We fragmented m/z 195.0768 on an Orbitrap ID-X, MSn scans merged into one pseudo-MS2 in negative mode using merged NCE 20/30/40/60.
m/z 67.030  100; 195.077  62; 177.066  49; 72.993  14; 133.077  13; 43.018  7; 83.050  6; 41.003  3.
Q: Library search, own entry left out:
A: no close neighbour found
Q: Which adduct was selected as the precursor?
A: [M-H]-
Q: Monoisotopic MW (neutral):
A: 196.0848
Q: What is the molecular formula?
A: C9H12N2O3
Q: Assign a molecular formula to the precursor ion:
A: C9H11N2O3-
Q: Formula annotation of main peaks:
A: 177.066 C9H9N2O2-; 133.077 C8H9N2-; 83.050 C5H7O-; 72.993 C2HO3-; 67.030 C3H3N2-; 43.018 C2H3O-; 41.003 C2HO-
Q: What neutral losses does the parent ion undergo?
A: H2O (water) to 177.066
Q: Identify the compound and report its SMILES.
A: O=C(O)C1CCC(Cn2ccnc2)O1
